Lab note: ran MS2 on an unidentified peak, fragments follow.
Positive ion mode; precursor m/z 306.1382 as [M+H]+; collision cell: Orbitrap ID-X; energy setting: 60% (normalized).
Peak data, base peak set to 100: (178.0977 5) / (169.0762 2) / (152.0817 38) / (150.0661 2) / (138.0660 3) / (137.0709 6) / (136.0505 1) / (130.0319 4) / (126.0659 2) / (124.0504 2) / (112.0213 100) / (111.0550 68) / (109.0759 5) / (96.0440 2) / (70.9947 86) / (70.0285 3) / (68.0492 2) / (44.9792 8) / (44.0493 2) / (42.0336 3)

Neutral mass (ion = [M+H]+): 306.1382 - 1.0073 = 305.1309 Da.
Filtering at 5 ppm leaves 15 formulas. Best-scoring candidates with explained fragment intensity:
C14H19N5OS -0.4 ppm, 100%
C11H17F2N5O3 +3.2 ppm, 42%
C13H23NO5S +4.0 ppm, 61%
C11H20FN5O2S -4.1 ppm, 99%
C16H20ClN3O +4.7 ppm, 42%
Tied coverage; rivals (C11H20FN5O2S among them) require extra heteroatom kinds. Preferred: C14H19N5OS, -0.4 ppm, RDBE 8.
Interpretation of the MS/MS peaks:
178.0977 C9H12N3O+, loss of C5H8N2S
152.0817 C7H10N3O+, loss of C7H10N2S
137.0709 C7H9N2O+, loss of C7H11N3S
112.0213 C5H6NS+, loss of C9H14N4O
111.0550 C5H7N2O+, loss of C9H13N3S
Possible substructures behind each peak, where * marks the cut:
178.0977 *CCN(CC*)c1cc(OC)ncn1
112.0213 *Cc1csc(C)n1
111.0550 *c1cc(OC)ncn1
Formula C14H19N5OS - structure COc1cc(N2CCN(Cc3csc(C)n3)CC2)ncn1.
